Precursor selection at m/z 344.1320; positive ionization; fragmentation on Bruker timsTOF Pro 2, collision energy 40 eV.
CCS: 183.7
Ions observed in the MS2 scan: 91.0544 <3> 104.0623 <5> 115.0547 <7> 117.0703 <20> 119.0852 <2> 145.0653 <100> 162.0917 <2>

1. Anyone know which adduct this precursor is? [M+H]+
2. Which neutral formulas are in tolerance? C13H27Cl2N3OS (-1.4 ppm), C19H21NO3S (+1.5 ppm), C15H23ClN3O2P (+9.0 ppm); 65 CHNOPSFCl formulas within 10 ppm
3. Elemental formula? C19H21NO3S
4. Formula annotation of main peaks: 145.0653 C10H9O+, 117.0703 C9H9+, 115.0547 C9H7+
5. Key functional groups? amide; sulfone; benzene ring
6. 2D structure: CS(=O)(=O)CC(NC(=O)c1ccc2c(c1)CCC2)c1ccccc1
7. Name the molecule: N-(2-methanesulfonyl-1-phenylethyl)-2,3-dihydro-1H-indene-5-carboxamide
